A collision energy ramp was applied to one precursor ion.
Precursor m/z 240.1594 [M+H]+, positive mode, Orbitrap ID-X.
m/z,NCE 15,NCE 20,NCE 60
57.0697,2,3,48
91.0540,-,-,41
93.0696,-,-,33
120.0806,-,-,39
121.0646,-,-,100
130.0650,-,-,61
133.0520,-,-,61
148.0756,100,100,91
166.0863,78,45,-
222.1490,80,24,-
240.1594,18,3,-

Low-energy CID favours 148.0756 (C9H10NO+), whereas high-energy CID favours 121.0646 (C8H9O+).
1. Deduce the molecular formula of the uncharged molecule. C13H21NO3
2. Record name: Salbutamol
3. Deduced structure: CC(C)(C)NCC(O)c1ccc(O)c(CO)c1
